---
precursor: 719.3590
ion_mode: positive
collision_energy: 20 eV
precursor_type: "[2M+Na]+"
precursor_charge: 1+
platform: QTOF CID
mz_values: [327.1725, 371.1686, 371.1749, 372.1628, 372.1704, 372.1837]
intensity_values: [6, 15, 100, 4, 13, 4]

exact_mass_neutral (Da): 348.1831. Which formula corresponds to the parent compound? C14H28N4O4S. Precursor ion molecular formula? C28H56N8NaO8S2+. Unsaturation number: 3.
